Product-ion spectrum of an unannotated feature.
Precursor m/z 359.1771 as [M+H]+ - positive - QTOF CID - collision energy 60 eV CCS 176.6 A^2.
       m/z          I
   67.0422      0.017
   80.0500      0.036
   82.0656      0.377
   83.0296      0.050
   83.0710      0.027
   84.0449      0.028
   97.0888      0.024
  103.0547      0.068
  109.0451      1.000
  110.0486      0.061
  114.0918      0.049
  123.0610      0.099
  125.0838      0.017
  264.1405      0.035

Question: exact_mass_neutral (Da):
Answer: 358.1693
Question: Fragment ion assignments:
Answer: 123.0610 C8H8F+, 114.0918 C6H12NO+, 109.0451 C7H6F+, 103.0547 C8H7+, 82.0656 C5H8N+
Question: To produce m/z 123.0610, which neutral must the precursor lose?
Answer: C12H16N2O3
Question: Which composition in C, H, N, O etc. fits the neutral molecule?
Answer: C20H23FN2O3
Question: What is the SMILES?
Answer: COC1CC(COc2cccnc2)N(C(=O)CCc2ccc(F)cc2)C1
